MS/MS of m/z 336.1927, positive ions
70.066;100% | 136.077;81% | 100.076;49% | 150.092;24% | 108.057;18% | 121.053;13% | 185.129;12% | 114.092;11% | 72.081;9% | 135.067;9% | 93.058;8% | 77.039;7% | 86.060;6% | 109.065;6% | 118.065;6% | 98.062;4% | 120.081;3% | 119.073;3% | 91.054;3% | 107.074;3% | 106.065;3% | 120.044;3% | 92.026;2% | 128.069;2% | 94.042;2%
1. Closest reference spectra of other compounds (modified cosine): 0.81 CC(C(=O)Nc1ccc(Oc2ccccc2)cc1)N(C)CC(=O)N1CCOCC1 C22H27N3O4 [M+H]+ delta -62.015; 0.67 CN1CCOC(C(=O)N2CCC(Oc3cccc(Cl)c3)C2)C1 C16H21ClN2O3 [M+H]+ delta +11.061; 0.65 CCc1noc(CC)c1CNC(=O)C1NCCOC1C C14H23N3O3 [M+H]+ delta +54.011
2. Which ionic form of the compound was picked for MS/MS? [M+H]+
3. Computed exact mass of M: 335.1845
4. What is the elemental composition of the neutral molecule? C17H25N3O4
5. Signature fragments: 100.076 = methylene-morpholinium; 77.039 = phenyl
6. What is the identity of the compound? N-(3-methoxyphenyl)-2-{methyl[2-(morpholin-4-yl)-2-oxoethyl]amino}propanamide
7. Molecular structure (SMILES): COc1cccc(NC(=O)C(C)N(C)CC(=O)N2CCOCC2)c1
8. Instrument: Bruker timsTOF Pro 2
9. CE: 60 eV
10. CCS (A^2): 186.5
